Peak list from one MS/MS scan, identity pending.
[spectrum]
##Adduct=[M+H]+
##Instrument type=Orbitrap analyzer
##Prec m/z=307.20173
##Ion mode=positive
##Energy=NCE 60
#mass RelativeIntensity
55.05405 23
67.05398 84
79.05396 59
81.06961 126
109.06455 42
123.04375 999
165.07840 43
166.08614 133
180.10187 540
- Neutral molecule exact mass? 306.1943
- Calculated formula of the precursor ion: C17H27N2O3+
- Which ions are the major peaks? 180.10187 C10H14NO2+, 166.08614 C9H12NO2+, 123.04375 C7H7O2+, 81.06961 C6H9+, 67.05398 C5H7+
- Ion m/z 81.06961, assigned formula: C6H9+
- What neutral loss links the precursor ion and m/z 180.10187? C7H13NO
- Formula: C17H26N2O3
- What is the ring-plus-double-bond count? 6
- Structure, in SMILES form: c1(C(=O)N2CCN(C)C3(CCOCC3)CC2)ccc(CC)o1
